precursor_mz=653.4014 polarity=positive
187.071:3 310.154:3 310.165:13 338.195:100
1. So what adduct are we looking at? [2M+Na]+
2. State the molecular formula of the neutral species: C17H25N5O
3. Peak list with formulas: 338.195 C17H25N5NaO+, 310.165 C15H21N5NaO+
4. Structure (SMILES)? CCc1nnc(C23CCC2CCN3Cc2ccn(C(C)C)n2)o1
5. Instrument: Bruker timsTOF Pro 2
6. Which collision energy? stepped 20/40/60 eV
7. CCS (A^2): 240.9
